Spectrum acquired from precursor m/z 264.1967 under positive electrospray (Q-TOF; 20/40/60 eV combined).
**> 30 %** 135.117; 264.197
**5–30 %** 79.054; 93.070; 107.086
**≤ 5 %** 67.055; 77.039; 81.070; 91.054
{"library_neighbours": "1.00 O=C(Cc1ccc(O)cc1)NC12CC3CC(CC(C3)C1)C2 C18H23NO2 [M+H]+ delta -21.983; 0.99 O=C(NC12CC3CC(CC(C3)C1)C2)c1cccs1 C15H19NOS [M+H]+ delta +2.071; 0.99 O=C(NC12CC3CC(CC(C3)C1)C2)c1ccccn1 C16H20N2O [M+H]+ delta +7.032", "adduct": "[M+H]+", "formula": "C16H25NO2", "rdbe": "5", "groups": "amide", "smiles": "O=C(NCC1CCCO1)C12CC3CC(CC(C3)C1)C2"}
